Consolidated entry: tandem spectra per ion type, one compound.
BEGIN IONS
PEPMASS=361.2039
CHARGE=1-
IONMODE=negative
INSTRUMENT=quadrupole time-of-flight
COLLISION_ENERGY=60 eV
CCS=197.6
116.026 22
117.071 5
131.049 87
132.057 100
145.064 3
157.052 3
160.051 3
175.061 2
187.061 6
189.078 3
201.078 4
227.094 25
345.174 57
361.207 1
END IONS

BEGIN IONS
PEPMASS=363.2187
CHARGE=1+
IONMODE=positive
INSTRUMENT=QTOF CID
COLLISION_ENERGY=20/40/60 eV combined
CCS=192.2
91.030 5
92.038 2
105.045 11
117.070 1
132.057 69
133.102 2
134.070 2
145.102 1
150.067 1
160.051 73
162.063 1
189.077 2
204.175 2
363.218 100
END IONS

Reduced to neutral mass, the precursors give 362.2112 from 361.2039 as [M-H]-, 362.2114 from 363.2187 as [M+H]+.
{"formula": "C22H26N4O", "fragments": "from the [M+H]+ precursor, 160.051 C8H6N3O+, 132.057 C7H6N3+", "smiles": "Cc1nc2c(C(=O)N3CCC(Cc4ccc(C(C)C)cc4)C3)ccnc2[nH]1", "name": "1-{2-methyl-3H-imidazo[4,5-b]pyridine-7-carbonyl}-3-{[4-(propan-2-yl)phenyl]methyl}pyrrolidine"}
